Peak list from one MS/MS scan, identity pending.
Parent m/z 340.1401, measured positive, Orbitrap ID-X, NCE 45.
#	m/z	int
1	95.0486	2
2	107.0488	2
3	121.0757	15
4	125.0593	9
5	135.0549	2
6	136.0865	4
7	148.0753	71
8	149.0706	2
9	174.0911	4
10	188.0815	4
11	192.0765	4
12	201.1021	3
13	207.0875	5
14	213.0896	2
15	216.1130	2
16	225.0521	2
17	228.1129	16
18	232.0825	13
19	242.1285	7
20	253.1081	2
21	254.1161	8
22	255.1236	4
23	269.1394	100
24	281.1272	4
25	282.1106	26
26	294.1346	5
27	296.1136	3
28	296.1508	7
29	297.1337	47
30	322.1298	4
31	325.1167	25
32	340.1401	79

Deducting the [M+H]+ adduct from the precursor gives 340.1401 - 1.0073 = 339.1328 Da.
5 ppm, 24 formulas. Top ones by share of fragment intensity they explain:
C17H25NO2S2 +0.4 ppm, 82%
C17H17N5O3 -0.9 ppm, 99%
C13H21F3N3O2P +1.4 ppm, 86%
C12H18ClN9O +1.6 ppm, 68%
C9H19ClFN9O2 -1.8 ppm, 76%
Consensus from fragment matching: C17H17N5O3 (-0.9 ppm error, RDBE 12).
Fragments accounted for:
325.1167 C16H15N5O3+, loss of a methyl radical (CH3)
322.1298 C17H16N5O2+, loss of water (H2O)
296.1508 C16H18N5O+, loss of CO2
296.1136 C15H14N5O2+, loss of C2H4O
294.1346 C16H16N5O+, loss of CH2O2
232.0825 C10H10N5O2+, loss of C7H8O
Annotated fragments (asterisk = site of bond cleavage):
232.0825 *n1c(C)c(C)n2c3c(=O)[nH]c(=O)n(C)c3nc12
Note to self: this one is COc1cccc(-n2c(C)c(C)n3c4c(=O)[nH]c(=O)n(C)c4nc23)c1, C17H17N5O3.
